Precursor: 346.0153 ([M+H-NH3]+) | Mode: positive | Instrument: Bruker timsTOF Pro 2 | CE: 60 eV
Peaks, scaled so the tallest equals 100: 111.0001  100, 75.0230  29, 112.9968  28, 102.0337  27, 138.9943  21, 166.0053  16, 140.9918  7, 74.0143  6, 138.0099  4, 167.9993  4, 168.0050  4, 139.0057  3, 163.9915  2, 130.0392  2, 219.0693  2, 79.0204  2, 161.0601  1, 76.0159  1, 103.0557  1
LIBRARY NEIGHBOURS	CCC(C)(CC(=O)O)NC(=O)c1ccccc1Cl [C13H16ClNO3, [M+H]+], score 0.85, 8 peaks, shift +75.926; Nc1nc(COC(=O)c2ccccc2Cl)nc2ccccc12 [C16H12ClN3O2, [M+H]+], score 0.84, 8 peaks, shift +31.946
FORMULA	C16H12Cl2N4O2
SMILES	NC(=O)c1ccc(Cl)cc1NCc1noc(-c2cccc(Cl)c2)n1
NAME	4-chloro-2-({[5-(3-chlorophenyl)-1,2,4-oxadiazol-3-yl]methyl}amino)benzamide
